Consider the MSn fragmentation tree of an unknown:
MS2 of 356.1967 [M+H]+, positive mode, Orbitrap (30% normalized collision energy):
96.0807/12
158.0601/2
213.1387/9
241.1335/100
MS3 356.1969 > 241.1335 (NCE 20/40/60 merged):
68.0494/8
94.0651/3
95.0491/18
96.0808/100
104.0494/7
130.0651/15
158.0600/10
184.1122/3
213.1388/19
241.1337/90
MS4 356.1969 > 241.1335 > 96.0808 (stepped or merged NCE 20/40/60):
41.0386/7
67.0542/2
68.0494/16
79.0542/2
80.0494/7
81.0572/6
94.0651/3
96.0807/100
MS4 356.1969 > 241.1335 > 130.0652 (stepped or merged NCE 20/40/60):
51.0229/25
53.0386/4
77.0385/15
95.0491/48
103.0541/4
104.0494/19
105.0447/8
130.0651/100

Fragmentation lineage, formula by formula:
C20H26N3O3+ -(C5H9NO2)-> C15H17N2O+ -(C9H7NO)-> C6H10N+
C20H26N3O3+ -(C5H9NO2)-> C15H17N2O+ -(C6H9NO)-> C9H8N+
formula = C20H25N3O3
smiles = O=C(C1CCCCN1Cc1cc(-c2ccccc2)no1)N1CCOCC1
